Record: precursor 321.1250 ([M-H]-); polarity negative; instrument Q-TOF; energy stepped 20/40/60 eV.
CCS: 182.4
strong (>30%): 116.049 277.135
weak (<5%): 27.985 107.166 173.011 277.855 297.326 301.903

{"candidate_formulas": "C19H18N2O3 (+1.7 ppm), C9H16F2N8O3 (+2.9 ppm), C11H22N4O5S (+3.7 ppm); 48 CHNOPSFCl formulas within 10 ppm", "formula": "C19H18N2O3", "fragments": "277.135 C18H17N2O-, 116.049 C8H6N-", "smiles": "CC(C)(C(=O)O)c1ccc(NC(=O)c2ccc3[nH]ccc3c2)cc1"}
